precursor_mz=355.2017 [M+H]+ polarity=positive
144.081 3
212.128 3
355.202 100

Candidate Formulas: C21H26N2O3 (+0.2 ppm), C13H28ClFN6O2 (-0.6 ppm), C11H24F2N8O3 (+1.4 ppm), C13H30N4O5S (+2.1 ppm); 22 CHNOPSFCl formulas within 5 ppm
Formula: C21H26N2O3
Rdbe: 10
Class: Yohimbine alkaloids
Smiles: COC(=O)C1C(O)CCC2CN3CCc4c([nH]c5ccccc45)C3CC21
Name: .beta.-Yohimbine
Reported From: Catharanthus roseus, Rauvolfia serpentina and others
Instrument: Orbitrap ID-X
Collision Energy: 20% (normalized)
